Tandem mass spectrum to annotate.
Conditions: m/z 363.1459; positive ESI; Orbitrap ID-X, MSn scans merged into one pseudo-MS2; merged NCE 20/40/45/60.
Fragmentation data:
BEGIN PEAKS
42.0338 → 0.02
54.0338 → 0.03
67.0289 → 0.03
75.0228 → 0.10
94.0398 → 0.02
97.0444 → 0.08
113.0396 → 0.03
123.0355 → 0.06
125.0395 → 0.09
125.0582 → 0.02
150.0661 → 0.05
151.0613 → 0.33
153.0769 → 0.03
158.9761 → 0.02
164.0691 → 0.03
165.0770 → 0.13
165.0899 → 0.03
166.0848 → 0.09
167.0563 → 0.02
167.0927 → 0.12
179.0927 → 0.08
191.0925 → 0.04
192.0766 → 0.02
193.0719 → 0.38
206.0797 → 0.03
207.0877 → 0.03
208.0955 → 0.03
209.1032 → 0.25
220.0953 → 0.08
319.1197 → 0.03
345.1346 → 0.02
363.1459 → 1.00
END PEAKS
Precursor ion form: [M+H]+. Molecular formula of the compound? C17H19FN4O4. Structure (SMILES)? Cn1ncc(NC(=O)COc2ccc(F)cc2)c(N2CCOCC2)c1=O.
